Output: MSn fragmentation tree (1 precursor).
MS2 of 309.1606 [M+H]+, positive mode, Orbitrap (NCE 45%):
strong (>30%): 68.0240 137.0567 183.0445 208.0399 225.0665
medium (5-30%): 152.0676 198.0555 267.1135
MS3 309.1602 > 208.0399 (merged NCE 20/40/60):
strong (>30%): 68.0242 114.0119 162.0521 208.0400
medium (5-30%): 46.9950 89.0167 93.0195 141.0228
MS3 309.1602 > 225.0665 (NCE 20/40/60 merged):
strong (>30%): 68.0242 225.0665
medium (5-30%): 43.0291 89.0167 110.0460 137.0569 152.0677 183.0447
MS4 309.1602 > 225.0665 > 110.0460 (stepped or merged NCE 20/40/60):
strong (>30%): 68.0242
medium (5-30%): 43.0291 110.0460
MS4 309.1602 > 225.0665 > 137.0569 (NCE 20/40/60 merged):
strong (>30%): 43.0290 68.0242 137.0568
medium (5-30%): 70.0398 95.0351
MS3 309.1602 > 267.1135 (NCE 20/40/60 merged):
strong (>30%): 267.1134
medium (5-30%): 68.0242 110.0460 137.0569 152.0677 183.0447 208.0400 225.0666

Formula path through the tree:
C12H21N8S+ -(C6H15N)-> C6H6N7S+
C12H21N8S+ -(C6H12)-> C6H9N8S+
C12H21N8S+ -(C3H6)-> C9H15N8S+
Question: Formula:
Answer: C12H20N8S
Question: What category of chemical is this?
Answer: Triazines / Aminotriazines
Question: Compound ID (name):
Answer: 6-[3-(METHYLSULFANYL)-1H-1,2,4-TRIAZOL-1-YL]-N2,N4-BIS(PROPAN-2-YL)-1,3,5-TRIAZINE-2,4-DIAMINE
Question: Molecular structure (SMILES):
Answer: CSc1ncn(-c2nc(NC(C)C)nc(NC(C)C)n2)n1
